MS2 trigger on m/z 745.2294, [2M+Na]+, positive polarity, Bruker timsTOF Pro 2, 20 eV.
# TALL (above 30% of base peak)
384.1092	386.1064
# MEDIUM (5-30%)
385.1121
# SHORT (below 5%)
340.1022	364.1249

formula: C18H20ClN3O3
